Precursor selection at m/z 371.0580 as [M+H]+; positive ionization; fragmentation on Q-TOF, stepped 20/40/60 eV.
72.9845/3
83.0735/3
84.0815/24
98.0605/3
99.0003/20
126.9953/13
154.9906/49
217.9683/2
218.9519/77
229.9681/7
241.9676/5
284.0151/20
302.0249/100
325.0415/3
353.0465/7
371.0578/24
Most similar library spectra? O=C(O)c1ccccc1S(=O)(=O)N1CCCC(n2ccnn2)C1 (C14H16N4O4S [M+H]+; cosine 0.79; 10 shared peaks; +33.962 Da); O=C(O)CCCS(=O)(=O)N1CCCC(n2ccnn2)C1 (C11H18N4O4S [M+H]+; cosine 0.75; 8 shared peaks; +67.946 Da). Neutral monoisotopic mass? 370.0503. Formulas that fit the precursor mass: C14H15ClN4O4S (+1.3 ppm), C18H9F3N4S (+1.9 ppm), C11H16ClF5N2O2S (-9.2 ppm); 179 CHNOPSFCl formulas within 10 ppm. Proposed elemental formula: C14H15ClN4O4S. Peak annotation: 302.0249 C12H13ClNO4S+, 218.9519 C7H4ClO4S+, 84.0815 C5H10N+. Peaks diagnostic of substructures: 84.0815 = tetrahydropyridinium (piperidine type). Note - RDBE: 9. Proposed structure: O=C(O)c1ccc(Cl)cc1S(=O)(=O)N1CCCC(n2ccnn2)C1.
